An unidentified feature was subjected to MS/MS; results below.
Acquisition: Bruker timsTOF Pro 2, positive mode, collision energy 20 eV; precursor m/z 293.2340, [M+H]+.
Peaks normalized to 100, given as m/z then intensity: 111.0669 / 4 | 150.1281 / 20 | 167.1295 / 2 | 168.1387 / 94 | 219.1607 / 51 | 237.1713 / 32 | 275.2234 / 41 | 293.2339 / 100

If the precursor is [M+H]+, then M = 293.2340 - 1.0073 = 292.2267 Da.
Only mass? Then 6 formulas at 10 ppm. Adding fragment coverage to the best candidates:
C16H28N4O +1.4 ppm, 100%
C15H32O5 +6.0 ppm, 0%
C9H25FN10 +6.7 ppm, 29%
For C16H28N4O, m/z 275.2234 corresponds to C16H27N4+; C9H25FN10 offers no such fragment.
Top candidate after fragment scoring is C16H28N4O at +1.4 ppm with RDBE 5.
Observed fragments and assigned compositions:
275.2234 C16H27N4+, loss of water (H2O)
237.1713 C12H21N4O+, loss of butene (C4H8)
219.1607 C12H19N4+, loss of C4H10O
168.1387 C10H18NO+, loss of C6H11N3
150.1281 C10H16N+, loss of C6H13N3O
Fragment-to-structure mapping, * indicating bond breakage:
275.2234 *C12CCCCC1CN(Cc1ncnn1C(C)(C)C)CC2
237.1713 *n1ncnc1CN1CCC2(O)CCCCC2C1
219.1607 *n1ncnc1CN1CCC2(*)CCCCC2C1
168.1387 *CN1CCC2(O)CCCCC2C1
It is 2-[(1-tert-butyl-1H-1,2,4-triazol-5-yl)methyl]-decahydroisoquinolin-4a-ol, C16H28N4O; SMILES string C(C)(C)(C)n1ncnc1CN1CCC2(O)CCCCC2C1.
